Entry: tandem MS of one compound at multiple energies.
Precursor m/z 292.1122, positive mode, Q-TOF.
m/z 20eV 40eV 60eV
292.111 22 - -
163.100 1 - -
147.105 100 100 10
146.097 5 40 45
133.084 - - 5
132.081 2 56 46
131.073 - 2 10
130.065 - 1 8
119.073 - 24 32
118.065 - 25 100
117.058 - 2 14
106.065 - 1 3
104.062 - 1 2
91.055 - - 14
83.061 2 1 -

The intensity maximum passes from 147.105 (C10H13N+) at low energy to 118.065 (C8H8N+) at high energy.
Question: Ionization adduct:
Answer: [M+H]+
Question: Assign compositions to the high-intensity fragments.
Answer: 147.105 C10H13N+; 146.097 C10H12N+; 132.081 C9H10N+; 131.073 C9H9N+; 118.065 C8H8N+; 117.058 C8H7N+; 91.055 C7H7+
Question: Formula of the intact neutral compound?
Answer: C14H17N3O2S
Question: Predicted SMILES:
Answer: Cn1cnc(S(=O)(=O)N2CCCCc3ccccc32)c1
Question: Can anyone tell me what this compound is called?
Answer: 1-[(1-methyl-1H-imidazol-4-yl)sulfonyl]-2,3,4,5-tetrahydro-1H-1-benzazepine
